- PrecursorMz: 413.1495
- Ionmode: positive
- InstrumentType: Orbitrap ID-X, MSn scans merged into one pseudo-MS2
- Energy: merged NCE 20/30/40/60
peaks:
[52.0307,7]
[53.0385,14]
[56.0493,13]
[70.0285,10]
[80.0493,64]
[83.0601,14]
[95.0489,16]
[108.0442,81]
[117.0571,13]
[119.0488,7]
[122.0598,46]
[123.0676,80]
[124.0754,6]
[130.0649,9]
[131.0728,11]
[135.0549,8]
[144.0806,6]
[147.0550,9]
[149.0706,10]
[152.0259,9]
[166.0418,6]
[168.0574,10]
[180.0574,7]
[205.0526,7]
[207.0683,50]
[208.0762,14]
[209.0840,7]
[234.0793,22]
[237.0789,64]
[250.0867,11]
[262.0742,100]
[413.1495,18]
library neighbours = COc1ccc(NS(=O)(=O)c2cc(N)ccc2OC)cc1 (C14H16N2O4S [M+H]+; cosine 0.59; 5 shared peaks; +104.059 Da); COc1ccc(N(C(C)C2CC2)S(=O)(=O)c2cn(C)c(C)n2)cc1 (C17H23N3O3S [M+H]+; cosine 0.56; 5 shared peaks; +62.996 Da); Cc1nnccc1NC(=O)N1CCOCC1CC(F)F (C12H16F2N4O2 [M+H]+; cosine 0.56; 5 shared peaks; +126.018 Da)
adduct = [M+H]+
formula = C20H21ClN6O2
fragments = 237.0789 C12H14ClN2O+, 207.0683 C11H12ClN2+, 117.0571 C8H7N+, 95.0489 C6H7O+, 83.0601 C4H7N2+, 80.0493 C5H6N+, 56.0493 C3H6N+, 53.0385 C4H5+
groups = amide; methoxy; aniline nitrogen; benzene ring; piperazine; aryl chloride
smiles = COc1ccc(-n2nnc(C(=O)N3CCN(c4cc(Cl)ccc4C)CC3)n2)cc1
